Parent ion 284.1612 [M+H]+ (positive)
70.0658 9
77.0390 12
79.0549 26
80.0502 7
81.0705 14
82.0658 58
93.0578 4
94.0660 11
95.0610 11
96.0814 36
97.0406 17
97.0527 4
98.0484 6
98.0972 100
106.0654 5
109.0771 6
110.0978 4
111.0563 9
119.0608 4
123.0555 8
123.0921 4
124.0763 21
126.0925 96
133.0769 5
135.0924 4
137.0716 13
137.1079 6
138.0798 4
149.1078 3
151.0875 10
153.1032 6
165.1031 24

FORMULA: C13H21N3O4
PRECURSOR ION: C13H22N3O4+
SMILES: CCOCC1CCCCN1C(=O)Cn1nc(C)oc1=O
INSTRUMENT: Bruker timsTOF Pro 2
COLLISION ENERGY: 60 eV
CCS: 161.9
